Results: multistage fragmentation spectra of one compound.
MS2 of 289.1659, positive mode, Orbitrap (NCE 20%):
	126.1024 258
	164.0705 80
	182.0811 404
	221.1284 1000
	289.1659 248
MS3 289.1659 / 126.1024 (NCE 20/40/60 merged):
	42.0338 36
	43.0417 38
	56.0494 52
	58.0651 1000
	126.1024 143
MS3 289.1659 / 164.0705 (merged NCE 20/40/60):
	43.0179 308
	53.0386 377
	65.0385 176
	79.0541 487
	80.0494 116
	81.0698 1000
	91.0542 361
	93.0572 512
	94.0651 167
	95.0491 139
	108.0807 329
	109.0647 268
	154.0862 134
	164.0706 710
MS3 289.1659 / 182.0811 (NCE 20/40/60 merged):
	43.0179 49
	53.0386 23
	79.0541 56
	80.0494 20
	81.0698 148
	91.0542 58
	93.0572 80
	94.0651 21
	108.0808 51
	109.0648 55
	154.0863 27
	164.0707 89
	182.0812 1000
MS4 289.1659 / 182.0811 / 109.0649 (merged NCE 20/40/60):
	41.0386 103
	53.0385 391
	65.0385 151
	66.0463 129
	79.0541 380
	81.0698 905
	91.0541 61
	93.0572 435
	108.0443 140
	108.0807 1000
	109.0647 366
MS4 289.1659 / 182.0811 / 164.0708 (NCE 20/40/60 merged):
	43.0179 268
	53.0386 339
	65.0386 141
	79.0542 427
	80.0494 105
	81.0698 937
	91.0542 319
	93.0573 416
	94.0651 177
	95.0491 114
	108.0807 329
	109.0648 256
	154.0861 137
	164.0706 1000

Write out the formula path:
C15H21N4O2+, minus C9H9NO2 gives C6H12N3+
C15H21N4O2+, minus C6H11N3 gives C9H10NO2+
Question: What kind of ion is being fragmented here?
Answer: [M+H]+
Question: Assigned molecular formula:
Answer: C15H20N4O2
Question: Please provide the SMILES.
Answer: CCc1[nH]c(=O)c(C(=O)N(C)CCn2cccn2)cc1C
